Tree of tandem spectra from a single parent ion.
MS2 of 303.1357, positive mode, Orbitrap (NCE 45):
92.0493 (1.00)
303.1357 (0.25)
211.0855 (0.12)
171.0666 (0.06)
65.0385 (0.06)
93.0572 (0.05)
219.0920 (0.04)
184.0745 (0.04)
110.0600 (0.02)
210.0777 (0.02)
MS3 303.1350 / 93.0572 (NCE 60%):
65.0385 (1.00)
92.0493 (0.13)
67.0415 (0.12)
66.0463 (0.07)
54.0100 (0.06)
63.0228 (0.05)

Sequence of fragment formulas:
C17H15N6+, minus C11H8N5 gives C6H7N+
Adduct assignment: [M+H]+. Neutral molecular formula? C17H14N6. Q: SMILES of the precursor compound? c1ccc(-c2cc(NCc3cccnc3)n3ncnc3n2)cc1.
